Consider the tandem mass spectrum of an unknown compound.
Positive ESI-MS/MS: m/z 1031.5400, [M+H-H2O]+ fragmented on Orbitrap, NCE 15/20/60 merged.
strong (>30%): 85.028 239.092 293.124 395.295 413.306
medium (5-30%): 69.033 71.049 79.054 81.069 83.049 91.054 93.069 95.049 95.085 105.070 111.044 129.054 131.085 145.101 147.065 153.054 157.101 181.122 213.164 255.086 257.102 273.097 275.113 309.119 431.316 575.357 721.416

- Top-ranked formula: C51H84O22
- Groups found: alcohol; methoxy; glycoside; steroid-type tetracycle
- Structure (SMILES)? COC1(CCC(C)COC2OC(CO)C(O)C(O)C2O)OC2CC3C4CC=C5CC(OC6OC(CO)C(OC7OC(CO)C(O)C7O)C(OC7OC(C)C(O)C(O)C7O)C6O)CCC5(C)C4CCC3(C)C2C1C
